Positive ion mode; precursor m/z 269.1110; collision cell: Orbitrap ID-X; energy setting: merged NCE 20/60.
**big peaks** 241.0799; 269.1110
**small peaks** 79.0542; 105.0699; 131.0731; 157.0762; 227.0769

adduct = [M+H-H2O]+
neutral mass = 286.1140
candidate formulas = C10H17F3N2O4 (+0.9 ppm), C16H18N2OS (+1.1 ppm), C13H19FN2O2S (-2.9 ppm); 14 CHNOPSFCl formulas within 5 ppm
formula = C16H18N2OS
neutral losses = C2H4 (ethylene) to 241.0799
rdbe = 9
class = Organic oxygen compounds > Organooxygen compounds > Carbonyl compounds
name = pifithrin
smiles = Cc1ccc(C(=O)Cn2c3c(sc2=N)CCCC3)cc1
